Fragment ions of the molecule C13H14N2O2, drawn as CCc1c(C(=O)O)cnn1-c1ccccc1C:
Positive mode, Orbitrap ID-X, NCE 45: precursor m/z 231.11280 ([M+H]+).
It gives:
{"m_z": [91.05399, 117.05707, 118.06484, 130.06490, 131.07269, 132.08052, 133.07571, 146.09622, 157.07575, 159.09129, 171.09145, 172.09926, 187.12267, 198.07831, 213.10197, 231.11229], "I": [1.00, 0.67, 0.40, 0.38, 0.41, 0.59, 0.26, 0.48, 0.30, 0.73, 0.25, 0.80, 0.67, 0.20, 0.26, 0.68], "ann": ["C7H7+", "", "", "", "", "", "", "", "C10H9N2+", "C10H11N2+", "C11H11N2+", "C11H12N2+", "C12H15N2+", "C12H10N2O+", "C13H13N2O+", "C13H15N2O2+"]}
